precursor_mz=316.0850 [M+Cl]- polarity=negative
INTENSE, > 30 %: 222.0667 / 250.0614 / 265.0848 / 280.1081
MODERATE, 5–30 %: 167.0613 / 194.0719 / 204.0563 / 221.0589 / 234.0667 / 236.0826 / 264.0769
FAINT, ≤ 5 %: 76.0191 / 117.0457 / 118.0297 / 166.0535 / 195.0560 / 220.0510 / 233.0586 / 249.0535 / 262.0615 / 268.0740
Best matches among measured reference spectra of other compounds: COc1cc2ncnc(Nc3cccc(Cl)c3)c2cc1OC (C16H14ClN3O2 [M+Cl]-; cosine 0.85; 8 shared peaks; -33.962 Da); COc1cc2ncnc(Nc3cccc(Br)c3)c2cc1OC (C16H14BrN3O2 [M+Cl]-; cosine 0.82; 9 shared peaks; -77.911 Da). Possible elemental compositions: C13H19ClF3N (-0.8 ppm), C8H16F5N3O2 (-2.4 ppm), C16H15N3O2 (-2.9 ppm), C9H20FN5S2 (+4.2 ppm), C10H20ClN3O4 (+4.9 ppm); 11 CHNOPSFCl formulas within 5 ppm. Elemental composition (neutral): C16H15N3O2. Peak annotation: 280.1081 C16H14N3O2-, 265.0848 C15H11N3O2-, 264.0769 C15H10N3O2-, 250.0614 C14H8N3O2-, 222.0667 C13H8N3O-. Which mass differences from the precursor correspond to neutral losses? ClH (hydrogen chloride) to 280.1081. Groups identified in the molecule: methoxy; aniline nitrogen; benzene ring; pyrimidine. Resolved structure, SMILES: COc1cc2ncnc(Nc3ccccc3)c2cc1OC. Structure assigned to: 6,7-dimethoxy-N-phenylquinazolin-4-amine. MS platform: Orbitrap ID-X, MSn scans merged into one pseudo-MS2. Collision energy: merged NCE 15/20/40/60.
